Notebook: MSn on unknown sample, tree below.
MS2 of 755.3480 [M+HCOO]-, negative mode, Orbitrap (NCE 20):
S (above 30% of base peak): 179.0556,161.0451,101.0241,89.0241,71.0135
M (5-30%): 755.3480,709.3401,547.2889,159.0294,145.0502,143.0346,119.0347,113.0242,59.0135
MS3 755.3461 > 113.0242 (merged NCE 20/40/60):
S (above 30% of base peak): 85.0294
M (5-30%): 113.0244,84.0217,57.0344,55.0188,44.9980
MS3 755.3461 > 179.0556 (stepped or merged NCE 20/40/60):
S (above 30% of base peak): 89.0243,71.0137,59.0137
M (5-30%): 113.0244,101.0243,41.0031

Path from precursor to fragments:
C37H55O16- -(C32H50O13)-> C5H5O3-
C37H55O16- -(C31H44O10)-> C6H11O6-
Q: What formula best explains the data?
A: C36H54O14
Q: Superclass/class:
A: Lipids and lipid-like molecules > Steroids and steroid derivatives > Steroid lactones
Q: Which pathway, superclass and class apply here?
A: Terpenoids / Steroids / Cardenolides
Q: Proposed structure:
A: COC1C(O)C(OC2CCC3(C=O)C(CCC4C3CCC3(C)C(C5=CC(=O)OC5)CCC43O)C2)OC(C)C1OC1OC(CO)C(O)C(O)C1O
Q: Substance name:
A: Boivinide A
Q: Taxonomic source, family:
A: Apocynaceae
